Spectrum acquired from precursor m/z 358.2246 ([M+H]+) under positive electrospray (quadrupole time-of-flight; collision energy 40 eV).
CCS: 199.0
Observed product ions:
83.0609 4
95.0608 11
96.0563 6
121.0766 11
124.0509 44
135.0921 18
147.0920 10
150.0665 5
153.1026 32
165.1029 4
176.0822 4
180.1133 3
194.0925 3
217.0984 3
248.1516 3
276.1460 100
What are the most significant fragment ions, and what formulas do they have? 276.1460 C13H18N5O2+; 153.1026 C8H13N2O+; 135.0921 C8H11N2+; 124.0509 C5H6N3O+; 121.0766 C7H9N2+
Which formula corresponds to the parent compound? C19H27N5O2
Note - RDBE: 9
Assigned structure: N1(c2cncc(OC3CCCCC3)n2)CC(CO)C(c2cnn(C)c2)C1
